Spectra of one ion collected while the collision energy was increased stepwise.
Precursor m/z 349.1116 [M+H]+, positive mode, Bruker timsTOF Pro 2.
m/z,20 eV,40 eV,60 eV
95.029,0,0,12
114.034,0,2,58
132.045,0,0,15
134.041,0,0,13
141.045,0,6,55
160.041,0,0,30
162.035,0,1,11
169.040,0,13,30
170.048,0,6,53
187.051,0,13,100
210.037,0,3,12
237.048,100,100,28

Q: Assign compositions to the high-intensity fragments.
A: 237.048 C11H7F2N2O2+, 170.048 C10H6N2O+, 169.040 C10H5N2O+, 141.045 C9H5N2+, 95.029 C6H4F+
Q: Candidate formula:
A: C16H14F2N4O3
Q: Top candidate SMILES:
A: Cc1cc(CNC(=O)c2c[nH]nc2-c2cccc(OC(F)F)c2)no1
